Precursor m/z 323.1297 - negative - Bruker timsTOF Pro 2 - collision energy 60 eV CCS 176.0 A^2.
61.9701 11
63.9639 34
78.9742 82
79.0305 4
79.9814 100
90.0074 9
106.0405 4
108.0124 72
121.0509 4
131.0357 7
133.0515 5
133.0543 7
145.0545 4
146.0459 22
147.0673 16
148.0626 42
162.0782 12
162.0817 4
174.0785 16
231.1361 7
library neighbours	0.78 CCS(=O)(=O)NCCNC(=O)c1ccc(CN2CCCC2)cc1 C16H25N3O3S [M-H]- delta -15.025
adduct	[M-H]-
formula	C13H20N6O2S
fragments	174.0785 C8H8N5-, 148.0626 C6H6N5-, 147.0673 C7H7N4-, 146.0459 C6H4N5-, 108.0124 C2H6NO2S-, 79.9814 H2NO2S-, 78.9742 HNO2S-, 63.9639 O2S-
smiles	CCS(=O)(=O)NC1CCCN(c2ncnc3c2cnn3C)C1
